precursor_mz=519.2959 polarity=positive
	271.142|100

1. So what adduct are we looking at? [2M+Na]+
2. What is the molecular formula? C14H20N2O2
3. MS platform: Bruker timsTOF Pro 2
4. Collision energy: 20 eV
5. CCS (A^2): 234.1
